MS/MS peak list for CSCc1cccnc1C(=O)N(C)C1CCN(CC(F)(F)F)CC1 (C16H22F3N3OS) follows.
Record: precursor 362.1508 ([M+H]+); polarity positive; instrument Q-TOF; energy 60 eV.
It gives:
# m/z	INTENSITY
92.0501	100
110.0216	48
138.0529	32
138.0376	30
166.0842	27
112.0374	17
83.0109	12
124.0376	6
104.0500	6
82.0658	5
149.0718	4
166.0330	4
121.0764	4
164.0685	3
83.0736	3
65.0395	3
Collision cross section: 174.7
